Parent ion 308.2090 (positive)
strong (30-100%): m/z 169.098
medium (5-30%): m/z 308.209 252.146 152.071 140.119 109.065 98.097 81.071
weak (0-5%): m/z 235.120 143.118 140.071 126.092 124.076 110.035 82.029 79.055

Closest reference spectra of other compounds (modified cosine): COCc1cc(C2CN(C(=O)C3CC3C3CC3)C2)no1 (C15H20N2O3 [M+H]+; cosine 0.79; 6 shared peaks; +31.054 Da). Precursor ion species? [M+H]+. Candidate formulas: C15H25N5O2 (+2.9 ppm), C15H33NOS2 (+4.4 ppm), C14H29NO6 (+7.3 ppm), C12H29N5O2S (-8.0 ppm); 9 CHNOPSFCl formulas within 10 ppm. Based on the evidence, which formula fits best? C15H25N5O2. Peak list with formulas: 252.146 C11H18N5O2+; 169.098 C8H13N2O2+; 152.071 C8H10NO2+; 140.119 C7H14N3+; 124.076 C7H10NO+; 109.065 C7H9O+; 98.097 C6H12N+; 81.071 C6H9+. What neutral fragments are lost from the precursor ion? C4H8 (butene) to 252.146. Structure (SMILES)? CC1CCC(C(N)=O)CN1C(=O)Nc1cnn(C(C)(C)C)c1. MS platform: Bruker timsTOF Pro 2. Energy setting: stepped 20/40/60 eV. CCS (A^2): 180.2.
